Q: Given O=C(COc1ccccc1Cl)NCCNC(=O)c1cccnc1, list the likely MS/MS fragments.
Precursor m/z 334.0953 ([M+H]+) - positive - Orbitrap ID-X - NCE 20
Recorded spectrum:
84.068 = 5 [C4H8N2+];
106.029 = 10 [C6H4NO+];
148.087 = 4 [C8H10N3+];
149.071 = 32 [C8H9N2O+];
211.063 = 78 [C10H12ClN2O+];
212.047 = 24 [C10H11ClNO2+];
316.085 = 8 [C16H15ClN3O2+];
334.095 = 100 [C16H17ClN3O3+]
